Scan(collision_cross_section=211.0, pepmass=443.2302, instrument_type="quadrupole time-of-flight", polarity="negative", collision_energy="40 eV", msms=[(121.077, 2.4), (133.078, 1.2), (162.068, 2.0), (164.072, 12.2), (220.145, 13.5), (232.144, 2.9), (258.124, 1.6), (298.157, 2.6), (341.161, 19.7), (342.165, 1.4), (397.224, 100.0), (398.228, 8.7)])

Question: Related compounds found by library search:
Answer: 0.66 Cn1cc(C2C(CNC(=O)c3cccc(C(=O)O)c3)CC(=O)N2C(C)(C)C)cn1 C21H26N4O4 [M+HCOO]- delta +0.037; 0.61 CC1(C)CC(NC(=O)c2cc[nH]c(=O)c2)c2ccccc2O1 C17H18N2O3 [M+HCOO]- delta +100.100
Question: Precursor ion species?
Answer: [M+HCOO]-
Question: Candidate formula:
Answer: C22H30N4O3
Question: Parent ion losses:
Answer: CH2O2 (formic acid from the adduct) to 397.224
Question: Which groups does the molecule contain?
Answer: amide, lactam, methoxy, benzene ring, pyrazole
Question: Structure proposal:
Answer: COCc1ccc(C(=O)NCC2CC(=O)N(C(C)(C)C)C2c2cnn(C)c2)cc1
